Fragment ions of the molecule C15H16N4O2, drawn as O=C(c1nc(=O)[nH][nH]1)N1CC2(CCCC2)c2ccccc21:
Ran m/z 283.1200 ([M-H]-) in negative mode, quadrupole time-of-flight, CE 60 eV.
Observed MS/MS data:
[81.9947, 166]|[92.0509, 170] C6H6N-|[170.0974, 237] C12H12N-|[172.1127, 999] C12H14N-
